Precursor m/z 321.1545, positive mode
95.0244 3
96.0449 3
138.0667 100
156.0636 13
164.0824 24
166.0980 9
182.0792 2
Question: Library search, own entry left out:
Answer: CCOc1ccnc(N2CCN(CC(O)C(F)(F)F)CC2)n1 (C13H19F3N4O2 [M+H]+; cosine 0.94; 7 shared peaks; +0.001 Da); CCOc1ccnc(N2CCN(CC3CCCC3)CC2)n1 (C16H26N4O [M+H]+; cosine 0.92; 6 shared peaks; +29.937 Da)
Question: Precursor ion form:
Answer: [M+NH4]+
Question: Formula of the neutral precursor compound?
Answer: C15H17N3O4
Question: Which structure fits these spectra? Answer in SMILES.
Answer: COc1cc(NC(=O)CCc2cnn(C)c2)ccc1C(=O)O
Question: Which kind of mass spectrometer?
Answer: Bruker timsTOF Pro 2
Question: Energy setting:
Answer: 40 eV
Question: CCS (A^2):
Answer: 173.1
